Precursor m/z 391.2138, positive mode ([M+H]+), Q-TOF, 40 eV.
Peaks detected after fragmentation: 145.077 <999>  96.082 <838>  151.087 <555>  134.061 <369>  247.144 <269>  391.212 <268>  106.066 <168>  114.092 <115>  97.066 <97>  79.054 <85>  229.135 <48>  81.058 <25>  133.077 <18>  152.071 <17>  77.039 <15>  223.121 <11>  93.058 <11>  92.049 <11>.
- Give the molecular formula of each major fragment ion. 247.144 C14H19N2O2+; 151.087 C8H11N2O+; 145.077 C9H9N2+; 134.061 C8H8NO+; 96.082 C6H10N+
- what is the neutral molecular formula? C23H26N4O2
- functional_groups: amide; alcohol; benzene ring; pyridine; imidazole
- Proposed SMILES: c1(-c2ccccc2)nccn1CC1CC(O)C(NC(=O)CCc2cccnc2)C1
